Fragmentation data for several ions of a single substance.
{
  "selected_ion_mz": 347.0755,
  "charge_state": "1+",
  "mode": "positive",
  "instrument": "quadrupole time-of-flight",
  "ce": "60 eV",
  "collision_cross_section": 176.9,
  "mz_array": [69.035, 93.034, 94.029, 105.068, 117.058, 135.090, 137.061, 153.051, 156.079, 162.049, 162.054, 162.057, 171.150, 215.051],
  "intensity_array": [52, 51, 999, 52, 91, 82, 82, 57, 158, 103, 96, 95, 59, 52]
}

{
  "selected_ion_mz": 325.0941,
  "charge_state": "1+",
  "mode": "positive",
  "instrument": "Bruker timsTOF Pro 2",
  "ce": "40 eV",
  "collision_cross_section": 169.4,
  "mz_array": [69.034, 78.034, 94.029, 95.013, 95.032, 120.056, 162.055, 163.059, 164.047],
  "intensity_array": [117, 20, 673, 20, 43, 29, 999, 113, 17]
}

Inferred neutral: 324.0863 from 347.0755 as [M+Na]+, 324.0868 from 325.0941 as [M+H]+
Deduce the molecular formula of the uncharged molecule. C16H12N4O4
Major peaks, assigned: from the [M+H]+ precursor, 162.055 C9H8NO2+, 94.029 C5H4NO+, 69.034 C4H5O+
Best-matching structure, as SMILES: Cc1oc(-c2ccco2)nc1Cn1c(-c2ccccn2)noc1=O
